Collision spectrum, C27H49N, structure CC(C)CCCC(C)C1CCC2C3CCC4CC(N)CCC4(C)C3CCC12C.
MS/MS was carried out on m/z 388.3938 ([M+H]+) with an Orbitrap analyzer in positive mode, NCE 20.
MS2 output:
# major, over 30%
388.395 [C27H50N+]
# moderate, 5 to 30%
71.085 [C5H11+], 81.070 [C6H9+], 83.085 [C6H11+], 85.101 [C6H13+], 95.085 [C7H11+], 97.101 [C7H13+], 109.101 [C8H13+], 111.117 [C8H15+], 123.117 [C9H15+], 125.132 [C9H17+], 135.117 [C10H15+], 137.133 [C10H17+], 149.133 [C11H17+], 151.149 [C11H19+], 163.148 [C12H19+], 177.164 [C13H21+], 203.180 [C15H23+], 245.226 [C18H29+], 371.368 [C27H47+]
